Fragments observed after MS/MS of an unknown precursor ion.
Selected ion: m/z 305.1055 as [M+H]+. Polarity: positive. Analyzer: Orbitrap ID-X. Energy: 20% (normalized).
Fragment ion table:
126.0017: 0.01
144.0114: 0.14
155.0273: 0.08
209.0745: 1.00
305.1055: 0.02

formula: C14H16N4O2S
smiles: Cc1nc(C(=O)N2CCCC(Oc3cnccn3)C2)cs1
